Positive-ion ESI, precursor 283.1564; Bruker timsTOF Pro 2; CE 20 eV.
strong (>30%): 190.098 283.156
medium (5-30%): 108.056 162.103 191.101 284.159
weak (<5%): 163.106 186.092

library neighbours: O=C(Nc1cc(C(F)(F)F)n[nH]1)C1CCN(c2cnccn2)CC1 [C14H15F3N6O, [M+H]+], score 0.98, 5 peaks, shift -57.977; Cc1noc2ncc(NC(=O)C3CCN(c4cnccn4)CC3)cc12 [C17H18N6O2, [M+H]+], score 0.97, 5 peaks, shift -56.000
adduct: [M+H]+
formula: C16H18N4O
fragments: 190.098 C10H12N3O+; 162.103 C9H12N3+; 108.056 C5H6N3+
smiles: O=C(Nc1ccccc1)C1CCN(c2cnccn2)CC1
name: N-phenyl-1-(pyrazin-2-yl)piperidine-4-carboxamide
